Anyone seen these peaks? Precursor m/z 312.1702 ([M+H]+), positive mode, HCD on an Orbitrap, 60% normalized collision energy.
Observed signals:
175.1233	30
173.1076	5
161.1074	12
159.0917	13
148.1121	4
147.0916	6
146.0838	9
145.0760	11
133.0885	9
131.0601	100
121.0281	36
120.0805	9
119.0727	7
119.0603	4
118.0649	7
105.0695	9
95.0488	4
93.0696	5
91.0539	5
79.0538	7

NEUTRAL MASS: 311.1634
PRECURSOR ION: C18H22N3O2+
FRAGMENTS: 175.1233 C11H15N2+; 161.1074 C10H13N2+; 159.0917 C10H11N2+; 131.0601 C8H7N2+; 121.0281 C7H5O2+
FORMULA: C18H21N3O2
RDBE: 10
CLASS: Benzene and substituted derivatives / Benzoic acids and derivatives
GROUPS: amide; phenol; aniline nitrogen; benzene ring
SMILES: CCN(CC)c1ccc(C=NNC(=O)c2ccc(O)cc2)cc1
